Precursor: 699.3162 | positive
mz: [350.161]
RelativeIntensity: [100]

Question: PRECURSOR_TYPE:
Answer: [2M+H]+
Question: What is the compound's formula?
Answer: C19H19N5O2
Question: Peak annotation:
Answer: 350.161 C19H20N5O2+
Question: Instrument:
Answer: Bruker timsTOF Pro 2
Question: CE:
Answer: 20 eV
Question: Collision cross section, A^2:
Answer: 257.9
